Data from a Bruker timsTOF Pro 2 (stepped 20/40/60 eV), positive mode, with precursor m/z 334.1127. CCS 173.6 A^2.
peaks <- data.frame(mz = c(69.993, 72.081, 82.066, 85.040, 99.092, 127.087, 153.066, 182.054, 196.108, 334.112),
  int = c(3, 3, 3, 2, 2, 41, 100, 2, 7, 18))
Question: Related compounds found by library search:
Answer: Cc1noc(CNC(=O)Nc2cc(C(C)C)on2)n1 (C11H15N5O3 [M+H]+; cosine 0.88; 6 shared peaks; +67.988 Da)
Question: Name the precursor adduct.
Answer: [M+H]+
Question: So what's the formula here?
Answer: C12H14F3N5O3
Question: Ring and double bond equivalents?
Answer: 7
Question: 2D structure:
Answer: C(C)(C)c1cc(NC(=O)NC(C)c2nc(C(F)(F)F)no2)no1
